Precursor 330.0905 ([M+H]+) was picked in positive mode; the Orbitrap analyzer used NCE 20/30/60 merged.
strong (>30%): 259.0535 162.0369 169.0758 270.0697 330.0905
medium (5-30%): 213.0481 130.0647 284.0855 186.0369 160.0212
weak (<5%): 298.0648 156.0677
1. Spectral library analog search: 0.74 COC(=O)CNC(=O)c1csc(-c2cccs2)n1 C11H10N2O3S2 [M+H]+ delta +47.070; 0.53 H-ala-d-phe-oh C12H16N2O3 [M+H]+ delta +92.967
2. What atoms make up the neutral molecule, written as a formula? C16H15N3O3S
3. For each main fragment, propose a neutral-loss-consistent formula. 298.0648 C15H12N3O2S+, 284.0855 C15H14N3OS+, 270.0697 C14H12N3OS+, 213.0481 C12H9N2S+, 130.0647 C9H8N+
4. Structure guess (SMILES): COC(=O)CNC(=O)c1csc(-c2cc3ccccc3n2C)n1
